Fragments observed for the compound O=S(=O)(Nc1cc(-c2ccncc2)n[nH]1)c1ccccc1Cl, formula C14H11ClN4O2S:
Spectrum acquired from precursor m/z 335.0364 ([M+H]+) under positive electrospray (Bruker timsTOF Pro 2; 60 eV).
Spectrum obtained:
MZ = 79.043 i = 15 annotation = C5H5N+
MZ = 104.051 i = 100
MZ = 131.061 i = 79
MZ = 159.067 i = 3 annotation = C8H7N4+
MZ = 160.075 i = 11
